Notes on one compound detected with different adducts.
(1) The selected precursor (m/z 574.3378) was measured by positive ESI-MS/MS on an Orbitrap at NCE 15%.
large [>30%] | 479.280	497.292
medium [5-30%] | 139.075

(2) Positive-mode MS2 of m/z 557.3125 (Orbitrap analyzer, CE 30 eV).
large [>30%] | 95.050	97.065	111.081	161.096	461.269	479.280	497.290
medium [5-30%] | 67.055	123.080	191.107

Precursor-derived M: 556.3040 from 574.3378 as [M+NH4]+; 556.3052 from 557.3125 as [M+H]+.
FORMULA: C32H44O8
FRAGMENTS: from the [M+H]+ precursor, 497.290 C30H41O6+; 479.280 C30H39O5+; 461.269 C30H37O4+; 97.065 C6H9O+; 95.050 C6H7O+
NP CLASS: Terpenoids > Triterpenoids > Cucurbitane triterpenoids
NAME: Cucurbitacin E
SMILES: CC(=O)OC(C)(C)C=CC(=O)C(C)(O)C1C(O)CC2(C)C3CC=C4C(C=C(O)C(=O)C4(C)C)C3(C)C(=O)CC12C
